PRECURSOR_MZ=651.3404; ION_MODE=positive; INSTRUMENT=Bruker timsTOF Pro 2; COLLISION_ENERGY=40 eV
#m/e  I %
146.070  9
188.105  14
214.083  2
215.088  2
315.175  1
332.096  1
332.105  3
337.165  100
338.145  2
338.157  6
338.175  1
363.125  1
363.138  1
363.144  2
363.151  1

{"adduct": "[2M+Na]+", "formula": "C17H22N4O2", "precursor_ion": "C34H44N8NaO4+", "fragments": "188.105 C10H15NNaO+", "groups": "urea; benzene ring; pyrimidine", "smiles": "Cc1nccc(CNC(=O)NCc2ccccc2OC(C)C)n1"}
